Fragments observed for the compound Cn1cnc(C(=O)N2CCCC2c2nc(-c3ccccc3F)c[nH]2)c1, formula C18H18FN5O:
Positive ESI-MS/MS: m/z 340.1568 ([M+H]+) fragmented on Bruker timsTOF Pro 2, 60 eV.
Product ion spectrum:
109.0430 <100>
200.0754 <59>
136.0562 <52>
215.0987 <46>
213.0830 <17>
175.0676 <14>
176.0743 <9>
135.0484 <9>
116.0498 <7>
199.0672 <7>
121.0457 <5>
163.0677 <4>
81.0456 <4>
188.0874 <3>
122.0410 <3>
172.0556 <3>
83.0301 <3>
173.0633 <2>
167.0735 <2>
168.0787 <2>
Collision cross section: 180.5
